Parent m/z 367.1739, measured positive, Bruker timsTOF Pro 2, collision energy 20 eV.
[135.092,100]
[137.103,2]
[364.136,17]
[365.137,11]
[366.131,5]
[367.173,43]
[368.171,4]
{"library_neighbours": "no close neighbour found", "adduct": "[M+Na]+", "candidate_formulas": "C14H29FO8 (+0.1 ppm), C18H24N4O3 (-0.5 ppm), C18H32O2S2 (+0.9 ppm), C15H30F2O4S (+4.0 ppm); 44 CHNOPSFCl formulas within 10 ppm", "formula": "C18H24N4O3", "fragments": "135.092 C8H11N2+", "rdbe": "9", "smiles": "C1CC2CC(CNC(=O)c3cc(=O)[nH]c(C)n3)CC1N2C(=O)C1CC1"}
